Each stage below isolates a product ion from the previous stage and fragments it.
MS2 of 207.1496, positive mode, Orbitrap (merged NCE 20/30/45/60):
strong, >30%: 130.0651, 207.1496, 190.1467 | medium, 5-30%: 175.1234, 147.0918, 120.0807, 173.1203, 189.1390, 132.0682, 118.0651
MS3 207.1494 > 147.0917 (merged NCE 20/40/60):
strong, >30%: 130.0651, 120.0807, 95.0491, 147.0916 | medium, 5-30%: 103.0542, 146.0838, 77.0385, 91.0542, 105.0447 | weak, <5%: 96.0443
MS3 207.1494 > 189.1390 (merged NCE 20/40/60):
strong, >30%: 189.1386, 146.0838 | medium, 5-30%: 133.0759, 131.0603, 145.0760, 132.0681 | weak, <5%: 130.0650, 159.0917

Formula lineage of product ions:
C12H19N2O+ -(C3H8O)-> C9H11N2+
C12H19N2O+ -(H2O)-> C12H17N2+
Ion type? [M+H]+
Write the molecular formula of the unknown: C12H18N2O
Connectivity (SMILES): CCCCc1ccc(N=CNO)c(C)c1
